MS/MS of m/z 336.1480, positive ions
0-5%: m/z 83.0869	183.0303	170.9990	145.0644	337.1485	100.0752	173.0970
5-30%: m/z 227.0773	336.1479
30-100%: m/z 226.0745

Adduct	[M+H]+
Candidate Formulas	C17H22ClN3O2 (+2.0 ppm), C12H23Cl2N7 (+4.5 ppm), C12H22ClF4N3O (+5.9 ppm); 47 CHNOPSFCl formulas within 10 ppm
Formula	C17H22ClN3O2
Precursor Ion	C17H23ClN3O2+
Groups	amide, pyridine, piperazine, aryl chloride
Smiles	O=C(c1ccc(Cl)cn1)N1CCN(C(=O)C2CCCCC2)CC1
Instrument	Bruker timsTOF Pro 2
Collision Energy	20 eV
Ccs	178.3
